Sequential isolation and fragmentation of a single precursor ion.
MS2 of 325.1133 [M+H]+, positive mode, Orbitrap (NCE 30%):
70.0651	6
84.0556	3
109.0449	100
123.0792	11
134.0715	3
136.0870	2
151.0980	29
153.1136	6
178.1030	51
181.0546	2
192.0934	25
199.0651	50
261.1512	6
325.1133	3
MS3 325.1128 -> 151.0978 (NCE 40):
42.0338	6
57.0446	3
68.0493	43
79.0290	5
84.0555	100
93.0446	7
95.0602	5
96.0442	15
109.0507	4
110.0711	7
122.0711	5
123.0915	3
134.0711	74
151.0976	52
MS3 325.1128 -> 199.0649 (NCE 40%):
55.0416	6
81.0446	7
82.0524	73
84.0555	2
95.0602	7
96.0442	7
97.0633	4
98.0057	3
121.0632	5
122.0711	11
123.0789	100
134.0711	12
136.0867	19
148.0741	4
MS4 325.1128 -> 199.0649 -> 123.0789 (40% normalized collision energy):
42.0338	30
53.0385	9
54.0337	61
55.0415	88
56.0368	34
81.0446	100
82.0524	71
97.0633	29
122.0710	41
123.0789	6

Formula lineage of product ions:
C14H18FN4O2S+ -(C7H7FO2S)-> C7H11N4+
C14H18FN4O2S+ -(C7H7FO)-> C7H11N4OS+ -(CH2NOS)-> C6H9N3+
Question: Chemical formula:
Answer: C14H17FN4O2S
Question: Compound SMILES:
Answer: Cc1nc(C2CCCN2S(=O)(=O)Cc2cccc(F)c2)n[nH]1
Question: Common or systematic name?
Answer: 3-{1-[(3-FLUOROPHENYL)METHANESULFONYL]PYRROLIDIN-2-YL}-5-METHYL-4H-1,2,4-TRIAZOLE
